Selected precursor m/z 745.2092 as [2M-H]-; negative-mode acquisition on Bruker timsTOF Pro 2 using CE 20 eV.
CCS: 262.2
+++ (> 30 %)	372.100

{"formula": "C20H20ClNO4", "fragments": "372.100 C20H19ClNO4-"}
